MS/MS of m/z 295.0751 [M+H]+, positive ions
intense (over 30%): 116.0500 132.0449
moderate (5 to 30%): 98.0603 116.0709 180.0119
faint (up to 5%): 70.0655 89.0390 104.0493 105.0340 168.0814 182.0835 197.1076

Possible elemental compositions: C13H20ClFS2 (-0.3 ppm), C13H14N2O4S (+1.3 ppm), C11H11FN6OS (-7.1 ppm); 57 CHNOPSFCl formulas within 10 ppm. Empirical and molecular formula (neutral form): C13H14N2O4S. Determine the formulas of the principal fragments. 116.0709 C5H10NO2+, 116.0500 C8H6N+, 98.0603 C5H8NO+. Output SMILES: O=C(O)C1CCN(S(=O)(=O)c2c[nH]c3ccccc23)C1. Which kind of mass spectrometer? Bruker timsTOF Pro 2. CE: 40 eV. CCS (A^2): 160.4.
